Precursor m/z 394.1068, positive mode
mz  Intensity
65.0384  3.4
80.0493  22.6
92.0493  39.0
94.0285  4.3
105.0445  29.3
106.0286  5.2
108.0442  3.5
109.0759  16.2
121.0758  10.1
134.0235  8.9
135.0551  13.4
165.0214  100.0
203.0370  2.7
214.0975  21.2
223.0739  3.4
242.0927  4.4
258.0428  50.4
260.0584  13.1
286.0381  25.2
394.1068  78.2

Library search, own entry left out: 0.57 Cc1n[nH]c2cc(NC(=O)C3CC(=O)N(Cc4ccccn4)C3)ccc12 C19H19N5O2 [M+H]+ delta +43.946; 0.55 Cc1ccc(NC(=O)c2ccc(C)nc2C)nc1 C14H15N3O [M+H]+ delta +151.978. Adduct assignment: [M+H]+. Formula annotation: C20H16ClN5O2. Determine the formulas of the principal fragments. 286.0381 C14H9ClN3O2+; 258.0428 C13H9ClN3O+; 214.0975 C12H12N3O+; 165.0214 C8H6ClN2+; 109.0759 C6H9N2+; 105.0445 C6H5N2+; 92.0493 C6H6N+; 80.0493 C5H6N+. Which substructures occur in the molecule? amide; benzene ring; pyridine; aryl chloride. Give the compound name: 1-{[5-(4-CHLOROPHENYL)-1,2,4-OXADIAZOL-3-YL]METHYL}-N-[(PYRIDIN-3-YL)METHYL]-1H-PYRROLE-2-CARBOXAMIDE. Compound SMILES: C(=O)(NCc1cccnc1)c1cccn1Cc1noc(-c2ccc(Cl)cc2)n1. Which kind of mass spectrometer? Orbitrap ID-X. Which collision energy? merged NCE 20/30/60.
